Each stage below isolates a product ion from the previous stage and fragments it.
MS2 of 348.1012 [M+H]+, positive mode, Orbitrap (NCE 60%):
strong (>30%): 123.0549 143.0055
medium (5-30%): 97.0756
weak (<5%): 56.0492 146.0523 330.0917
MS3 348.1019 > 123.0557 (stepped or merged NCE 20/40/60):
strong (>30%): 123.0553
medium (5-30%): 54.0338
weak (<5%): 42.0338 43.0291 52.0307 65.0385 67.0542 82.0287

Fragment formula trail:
C16H16ClFN5O+ -(C10H9ClFN3)-> C6H7N2O+
Q: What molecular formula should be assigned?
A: C16H15ClFN5O
Q: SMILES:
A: Cc1nn(C)cc1C(=O)Nc1ccn(Cc2c(F)cccc2Cl)n1
